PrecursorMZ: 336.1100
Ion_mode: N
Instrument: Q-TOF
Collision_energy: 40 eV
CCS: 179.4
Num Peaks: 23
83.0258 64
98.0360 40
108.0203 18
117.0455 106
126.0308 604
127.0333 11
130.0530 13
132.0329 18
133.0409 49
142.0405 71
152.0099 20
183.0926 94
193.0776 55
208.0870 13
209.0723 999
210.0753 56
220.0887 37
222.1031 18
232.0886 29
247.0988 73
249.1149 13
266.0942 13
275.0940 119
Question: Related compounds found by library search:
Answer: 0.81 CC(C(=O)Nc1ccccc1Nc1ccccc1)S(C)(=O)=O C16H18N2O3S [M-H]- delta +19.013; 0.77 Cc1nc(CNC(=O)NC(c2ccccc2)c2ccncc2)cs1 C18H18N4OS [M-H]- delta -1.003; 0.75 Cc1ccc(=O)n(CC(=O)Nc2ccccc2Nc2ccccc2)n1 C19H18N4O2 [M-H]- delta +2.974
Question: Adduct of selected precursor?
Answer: [M-H]-
Question: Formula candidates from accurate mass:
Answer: C17H15N5O3 (-0.6 ppm), C10H21ClN7O2P (-3.0 ppm), C14H21F2NO4S (+4.0 ppm), C15H12FN9 (-8.0 ppm); 57 CHNOPSFCl formulas within 10 ppm
Question: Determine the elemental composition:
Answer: C17H15N5O3
Question: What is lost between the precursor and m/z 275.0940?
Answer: CH3NO2
Question: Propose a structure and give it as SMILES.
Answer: Nc1c(C(=O)Nc2ccccc2Nc2ccccc2)[nH]c(=O)[nH]c1=O
